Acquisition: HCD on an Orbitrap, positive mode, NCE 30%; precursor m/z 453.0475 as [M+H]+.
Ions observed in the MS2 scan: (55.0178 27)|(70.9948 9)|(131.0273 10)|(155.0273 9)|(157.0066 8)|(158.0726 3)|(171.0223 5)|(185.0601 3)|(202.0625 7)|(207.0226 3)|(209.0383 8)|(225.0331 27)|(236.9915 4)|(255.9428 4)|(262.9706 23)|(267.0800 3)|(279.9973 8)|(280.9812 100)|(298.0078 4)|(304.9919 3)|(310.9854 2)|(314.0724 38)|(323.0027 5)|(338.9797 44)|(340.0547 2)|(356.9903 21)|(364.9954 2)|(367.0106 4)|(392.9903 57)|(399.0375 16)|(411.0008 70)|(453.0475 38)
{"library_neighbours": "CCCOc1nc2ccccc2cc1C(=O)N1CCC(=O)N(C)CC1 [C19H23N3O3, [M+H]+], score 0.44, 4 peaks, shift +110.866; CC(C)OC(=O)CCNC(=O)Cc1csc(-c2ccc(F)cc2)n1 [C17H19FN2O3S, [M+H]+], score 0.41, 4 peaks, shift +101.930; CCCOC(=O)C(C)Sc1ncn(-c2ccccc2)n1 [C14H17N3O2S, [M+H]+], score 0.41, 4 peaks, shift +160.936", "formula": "C19H21BrN2O4S", "fragments": "411.0008 C16H16BrN2O4S+; 392.9903 C16H14BrN2O3S+; 338.9797 C13H12BrN2O2S+; 314.0724 C16H14N2O3S+; 280.9812 C12H10BrO3+", "neutral_losses": "C3H6 (propene) to 411.0008", "smiles": "COc1ccc(Br)cc1C1C(C(=O)OC(C)C)=C(C)N=C2SCCC(=O)N21"}
